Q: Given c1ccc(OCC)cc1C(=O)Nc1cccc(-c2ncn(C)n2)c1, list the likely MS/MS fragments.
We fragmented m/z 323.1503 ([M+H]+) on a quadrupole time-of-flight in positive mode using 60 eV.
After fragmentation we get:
149.0619=310 [C9H9O2+]|121.0655=649 [C8H9O+]|121.0289=429 [C7H5O2+]|93.0340=706 [C6H5O+]|92.0262=158|91.0549=675 [C7H7+]|77.0396=1000 [C6H5+]|65.0396=177 [C5H5+]
